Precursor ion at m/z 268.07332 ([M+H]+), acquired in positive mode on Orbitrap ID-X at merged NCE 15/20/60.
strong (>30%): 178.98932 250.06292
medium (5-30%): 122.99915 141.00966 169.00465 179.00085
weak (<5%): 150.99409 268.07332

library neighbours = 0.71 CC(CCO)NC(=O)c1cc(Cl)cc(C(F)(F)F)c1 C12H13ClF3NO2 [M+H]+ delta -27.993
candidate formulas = C12H14NO4P (0.0 ppm), C13H14ClNO3 (-0.7 ppm), C6H13F4N3O2S (-1.6 ppm), C11H10FN3O4 (+1.9 ppm), C8H14ClF4NO2 (+4.2 ppm); 16 CHNOPSFCl formulas within 5 ppm
formula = C13H14ClNO3
fragments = 250.06292 C13H13ClNO2+; 178.98932 C9H4ClO2+; 122.99915 C7H4Cl+
smiles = CC(C)(O)CNC(=O)c1ccc(Cl)c2occc12
